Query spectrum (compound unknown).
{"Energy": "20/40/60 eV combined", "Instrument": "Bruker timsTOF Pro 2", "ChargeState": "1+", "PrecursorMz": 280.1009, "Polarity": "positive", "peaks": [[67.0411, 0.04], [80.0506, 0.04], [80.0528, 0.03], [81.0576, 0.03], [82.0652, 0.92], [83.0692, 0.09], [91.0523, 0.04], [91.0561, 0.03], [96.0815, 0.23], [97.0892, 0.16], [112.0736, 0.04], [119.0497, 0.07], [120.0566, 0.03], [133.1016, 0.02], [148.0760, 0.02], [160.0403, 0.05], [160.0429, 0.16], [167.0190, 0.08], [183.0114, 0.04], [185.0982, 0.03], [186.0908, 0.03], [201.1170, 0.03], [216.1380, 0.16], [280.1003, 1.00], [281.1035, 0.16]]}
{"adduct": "[M+H]+", "neutral_mass": "279.0929", "precursor_ion": "C14H18NO3S+", "formula": "C14H17NO3S", "rdbe": "7", "smiles": "C#CC(C)(C)N(C)S(=O)(=O)c1ccc2c(c1)CCO2"}
